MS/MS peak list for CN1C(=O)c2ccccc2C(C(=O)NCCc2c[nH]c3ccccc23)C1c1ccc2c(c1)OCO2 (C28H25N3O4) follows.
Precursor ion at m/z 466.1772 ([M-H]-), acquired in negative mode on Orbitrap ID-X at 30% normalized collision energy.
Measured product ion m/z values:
158.060 999
280.096 485
41.998 272
109.029 136
185.070 127
202.049 43
303.111 33
91.018 33
250.062 33
121.028 31
160.039 20
